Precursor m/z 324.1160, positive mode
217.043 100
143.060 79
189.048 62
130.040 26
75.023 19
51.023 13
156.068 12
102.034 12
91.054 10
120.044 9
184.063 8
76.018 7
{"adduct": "[M+H]+", "formula": "C18H17N3OS", "fragments": "217.043 C11H9N2OS+; 189.048 C10H9N2S+; 143.060 C9H7N2+; 91.054 C7H7+; 75.023 C6H3+", "diagnostic_ions": "91.054 = benzyl/tropylium", "smiles": "Cc1nc2ccccc2nc1SCC(=O)NCc1ccccc1", "instrument": "Orbitrap ID-X, MSn scans merged into one pseudo-MS2", "collision_energy": "NCE 20/30/40/60 merged"}
